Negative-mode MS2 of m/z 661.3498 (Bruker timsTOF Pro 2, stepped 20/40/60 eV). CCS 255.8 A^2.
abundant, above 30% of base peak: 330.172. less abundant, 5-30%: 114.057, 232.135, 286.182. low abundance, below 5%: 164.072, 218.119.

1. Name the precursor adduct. [2M-H]-
2. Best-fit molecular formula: C19H25NO4
3. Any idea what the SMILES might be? O=C(O)C1CCN(C(=O)CCc2cccc(OC3CCCC3)c2)C1
